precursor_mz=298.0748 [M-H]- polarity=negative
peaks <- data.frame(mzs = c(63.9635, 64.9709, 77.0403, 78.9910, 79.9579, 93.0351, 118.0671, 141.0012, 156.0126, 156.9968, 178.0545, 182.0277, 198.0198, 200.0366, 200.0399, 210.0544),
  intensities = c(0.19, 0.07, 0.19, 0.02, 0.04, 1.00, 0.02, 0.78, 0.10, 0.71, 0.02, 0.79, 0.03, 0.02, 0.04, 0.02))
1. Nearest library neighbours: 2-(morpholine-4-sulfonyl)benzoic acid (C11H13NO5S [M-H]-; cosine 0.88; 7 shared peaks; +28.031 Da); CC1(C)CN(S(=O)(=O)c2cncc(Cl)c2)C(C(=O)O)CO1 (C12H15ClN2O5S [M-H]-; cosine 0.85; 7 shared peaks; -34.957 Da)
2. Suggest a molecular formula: C13H17NO5S
3. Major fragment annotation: 182.0277 C8H8NO2S-, 141.0012 C6H5O2S-, 93.0351 C6H5O-
4. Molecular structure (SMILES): CCC1COCCN1S(=O)(=O)c1ccccc1C(=O)O
5. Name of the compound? 2-[(3-ethylmorpholin-4-yl)sulfonyl]benzoic acid
6. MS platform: Bruker timsTOF Pro 2
7. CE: 40 eV
8. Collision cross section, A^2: 161.5
